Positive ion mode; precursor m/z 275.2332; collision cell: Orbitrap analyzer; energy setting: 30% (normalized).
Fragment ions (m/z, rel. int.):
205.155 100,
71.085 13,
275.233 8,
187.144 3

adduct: [M+H]+
neutral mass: 274.2256
formula: C14H30N2O3
fragments: 205.155 C9H21N2O3+, 187.144 C9H19N2O2+, 71.085 C5H11+
smiles: CCC(C)(C)OCC(O)CN1CCN(CCO)CC1
